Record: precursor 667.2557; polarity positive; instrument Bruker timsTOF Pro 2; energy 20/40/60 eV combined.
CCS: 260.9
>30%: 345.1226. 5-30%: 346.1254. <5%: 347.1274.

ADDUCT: [2M+Na]+
FORMULA: C16H19FN2O4
FRAGMENTS: 345.1226 C16H19FN2NaO4+
